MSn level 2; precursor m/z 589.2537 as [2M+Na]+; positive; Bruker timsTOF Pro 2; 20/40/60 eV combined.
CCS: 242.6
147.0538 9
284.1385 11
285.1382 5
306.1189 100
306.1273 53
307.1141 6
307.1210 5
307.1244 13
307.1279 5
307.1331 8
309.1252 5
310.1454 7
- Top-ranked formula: C16H17N3O2
- Structure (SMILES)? C=CCN(CC=C)C(=O)Cn1ncc(=O)c2ccccc21
- Annotated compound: 2-(4-oxo-1,4-dihydrocinnolin-1-yl)-N,N-bis(prop-2-en-1-yl)acetamide
